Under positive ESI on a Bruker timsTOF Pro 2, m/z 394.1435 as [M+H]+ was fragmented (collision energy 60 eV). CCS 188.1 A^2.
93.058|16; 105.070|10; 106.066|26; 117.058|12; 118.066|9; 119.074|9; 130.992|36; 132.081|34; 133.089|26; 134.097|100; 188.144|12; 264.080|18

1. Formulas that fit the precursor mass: C18H23N3O5S (+1.0 ppm), C13H23F4N3O4S (+4.3 ppm), C16H20ClF4N5 (+4.8 ppm), C24H18F3NO (+5.5 ppm); 131 CHNOPSFCl formulas within 10 ppm
2. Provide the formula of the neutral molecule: C18H23N3O5S
3. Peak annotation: 264.080 C12H14N3O2S+; 134.097 C9H12N+; 133.089 C9H11N+; 132.081 C9H10N+; 130.992 C3H3N2O2S+; 117.058 C8H7N+; 106.066 C7H8N+; 93.058 C6H7N+
4. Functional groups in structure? carboxylic acid, aniline nitrogen, sulfonamide, benzene ring, pyrazole
5. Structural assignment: c1cc(NS(=O)(=O)c2cnn(C3CCOCC3)c2)ccc1C(C)(C)C(=O)O
